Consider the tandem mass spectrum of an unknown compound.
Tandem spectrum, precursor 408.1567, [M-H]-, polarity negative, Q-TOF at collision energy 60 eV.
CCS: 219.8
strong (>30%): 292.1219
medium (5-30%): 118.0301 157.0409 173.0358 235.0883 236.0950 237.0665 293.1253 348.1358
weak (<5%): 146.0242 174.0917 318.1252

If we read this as [M-H]-, the neutral should be 408.1567 + 1.0073 = 409.1640 Da.
Even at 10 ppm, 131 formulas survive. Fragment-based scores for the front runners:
C22H23N3O5 +0.5 ppm, 100%
C23H19N7O -2.8 ppm, 100%
C16H24N7O4P +3.0 ppm, 100%
Candidates C22H23N3O5 and C23H19N7O share identical fragment coverage; final call C22H23N3O5 (+0.5 ppm, RDBE 13).
Fragment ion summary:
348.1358 C20H18N3O3-, loss of C2H4O2
318.1252 C19H16N3O2-, loss of C3H6O3
237.0665 C14H9N2O2-, loss of C8H13NO3
235.0883 C15H11N2O-, loss of C7H11NO4
174.0917 C11H12NO-, loss of C11H10N2O4
173.0358 C9H5N2O2-, loss of C13H17NO3
157.0409 C9H5N2O-, loss of C13H17NO4
146.0242 C8H4NO2-, loss of C14H18N2O3
118.0301 C7H4NO-, loss of C15H18N2O4
Fragment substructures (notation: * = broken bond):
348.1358 *CNC(=O)c1ccc(NC(=O)c2ccc(N3CCCCC3=O)cc2)cc1
237.0665 *NC(=O)c1ccc(NC(=O)c2ccc(*)cc2)cc1
174.0917 *c1ccc(N2CCCCC2=O)cc1
146.0242 *C(=O)Nc1ccc(C(*)=O)cc1
Our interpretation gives methyl 2-({4-[4-(2-oxopiperidin-1-yl)benzamido]phenyl}formamido)acetate (C22H23N3O5): N1(c2ccc(C(=O)Nc3ccc(C(=O)NCC(=O)OC)cc3)cc2)CCCCC1=O
